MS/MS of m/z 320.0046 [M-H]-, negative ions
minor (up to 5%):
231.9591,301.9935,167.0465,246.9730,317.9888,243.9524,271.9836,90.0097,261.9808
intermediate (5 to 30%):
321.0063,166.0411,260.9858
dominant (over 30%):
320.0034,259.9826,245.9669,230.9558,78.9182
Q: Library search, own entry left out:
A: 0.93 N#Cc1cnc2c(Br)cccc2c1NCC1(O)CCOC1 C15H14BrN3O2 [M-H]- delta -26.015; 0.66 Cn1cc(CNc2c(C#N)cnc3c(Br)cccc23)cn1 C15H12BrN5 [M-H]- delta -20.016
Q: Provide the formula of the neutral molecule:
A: C13H12BrN3O2
Q: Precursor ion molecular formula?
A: C13H11BrN3O2-
Q: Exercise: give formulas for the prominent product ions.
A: 259.9826 C11H7BrN3-, 245.9669 C10H5BrN3-, 230.9558 C10H4BrN2-, 166.0411 C10H4N3-, 78.9182 Br-
Q: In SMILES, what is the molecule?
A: N#Cc1cnc2c(Br)cccc2c1NCC(O)CO
Q: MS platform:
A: Bruker timsTOF Pro 2
Q: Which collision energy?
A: 20/40/60 eV combined
Q: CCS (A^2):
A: 170.9
